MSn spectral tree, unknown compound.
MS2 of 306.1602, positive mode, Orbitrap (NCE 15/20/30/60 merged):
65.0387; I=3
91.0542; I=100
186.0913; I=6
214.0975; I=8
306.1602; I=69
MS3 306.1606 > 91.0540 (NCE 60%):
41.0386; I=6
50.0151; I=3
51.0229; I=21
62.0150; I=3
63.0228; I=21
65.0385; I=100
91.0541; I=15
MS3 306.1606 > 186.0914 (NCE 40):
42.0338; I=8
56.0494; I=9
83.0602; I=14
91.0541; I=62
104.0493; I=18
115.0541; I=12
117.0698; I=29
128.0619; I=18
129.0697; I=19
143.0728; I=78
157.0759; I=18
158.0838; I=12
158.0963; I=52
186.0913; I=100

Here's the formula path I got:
C19H20N3O+ -(C12H13N3O)-> C7H7+
{"adduct": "[M+H]+", "formula": "C19H19N3O", "smiles": "CN(Cc1ccccc1)Cc1cc(=O)nc(-c2ccccc2)[nH]1"}
